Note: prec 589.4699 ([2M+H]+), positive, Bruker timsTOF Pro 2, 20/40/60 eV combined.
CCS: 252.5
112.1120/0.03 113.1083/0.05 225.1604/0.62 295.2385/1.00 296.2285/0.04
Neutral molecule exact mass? 294.2307. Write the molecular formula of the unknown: C17H30N2O2. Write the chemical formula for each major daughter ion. 295.2385 C17H31N2O2+; 225.1604 C12H21N2O2+; 113.1083 C6H13N2+. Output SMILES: CC(C)C1CC(N2CCCC2)CN1C(=O)CC1CCCO1.
